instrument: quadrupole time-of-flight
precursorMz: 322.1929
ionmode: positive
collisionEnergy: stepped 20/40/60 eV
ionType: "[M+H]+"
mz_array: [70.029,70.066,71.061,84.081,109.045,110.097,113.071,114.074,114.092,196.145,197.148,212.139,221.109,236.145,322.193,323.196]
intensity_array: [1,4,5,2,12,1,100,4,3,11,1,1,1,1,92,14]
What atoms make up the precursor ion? C17H25FN3O2+. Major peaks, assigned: 196.145 C10H18N3O+, 113.071 C5H9N2O+, 109.045 C7H6F+, 71.061 C3H7N2+, 70.066 C4H8N+. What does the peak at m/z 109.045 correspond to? C7H6F+. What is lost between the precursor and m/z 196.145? C7H7FO. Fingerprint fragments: 109.045 = fluorobenzyl. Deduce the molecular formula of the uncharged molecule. C17H24FN3O2. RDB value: 7. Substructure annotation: tertiary amine, urea, benzene ring, piperidine, aryl fluoride. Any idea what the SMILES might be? O(Cc1ccccc1F)C1CCCN(CCN2CCNC2=O)C1.
